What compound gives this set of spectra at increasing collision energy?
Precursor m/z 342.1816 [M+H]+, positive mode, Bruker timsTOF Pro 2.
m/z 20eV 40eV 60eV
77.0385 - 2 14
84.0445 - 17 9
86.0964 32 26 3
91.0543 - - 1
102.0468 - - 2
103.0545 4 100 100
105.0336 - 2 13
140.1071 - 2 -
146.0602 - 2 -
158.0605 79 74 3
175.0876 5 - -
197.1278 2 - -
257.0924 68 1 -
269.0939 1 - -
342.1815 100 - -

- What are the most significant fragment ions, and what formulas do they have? 257.0924 C14H13N2O3+; 158.0605 C10H8NO+; 105.0336 C7H5O+; 86.0964 C5H12N+; 84.0445 C4H6NO+; 77.0385 C6H5+
- Give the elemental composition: C19H23N3O3
- Elucidated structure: c1cccc(-c2cnc(CNC(=O)C3CC(=O)N(CC(C)C)C3)o2)c1
